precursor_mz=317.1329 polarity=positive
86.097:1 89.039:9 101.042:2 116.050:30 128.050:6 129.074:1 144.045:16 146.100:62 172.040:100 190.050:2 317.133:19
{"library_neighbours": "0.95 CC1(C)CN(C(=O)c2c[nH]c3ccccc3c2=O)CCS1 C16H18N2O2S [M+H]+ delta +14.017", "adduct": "[M+H]+", "candidate_formulas": "C17H20N2O2S (+3.4 ppm), C14H24ClF3S (+5.3 ppm), C13H26ClFO3S (-6.0 ppm); 52 CHNOPSFCl formulas within 10 ppm", "formula": "C17H20N2O2S", "fragments": "172.040 C10H6NO2+, 146.100 C7H16NS+, 144.045 C9H6NO+, 128.050 C9H6N+, 116.050 C8H6N+", "smiles": "c1[nH]c2ccccc2c(=O)c1C(=O)N1CCSC(C(C)C)C1", "instrument": "Bruker timsTOF Pro 2", "collision_energy": "20/40/60 eV combined", "ccs": "175.0"}
